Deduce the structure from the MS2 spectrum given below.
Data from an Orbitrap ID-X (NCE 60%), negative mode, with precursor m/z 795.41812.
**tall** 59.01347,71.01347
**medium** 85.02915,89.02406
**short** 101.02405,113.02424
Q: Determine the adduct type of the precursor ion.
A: [M-H]-
Q: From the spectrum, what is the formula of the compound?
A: C41H64O15
Q: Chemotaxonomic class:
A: Prenol lipids / Terpene glycosides
Q: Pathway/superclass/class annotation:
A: Terpenoids > Triterpenoids
Q: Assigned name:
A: Dianchinenoside B
Q: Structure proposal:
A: CC1(C)CCC2(C(=O)OC3OC(CO)C(O)C(O)C3O)C(O)CC3(C)C(=CCC4C5(C)CCC(OC6OCC(O)C(O)C6O)C(C)(C(=O)O)C5CCC43C)C2C1
Q: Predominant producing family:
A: Caryophyllaceae
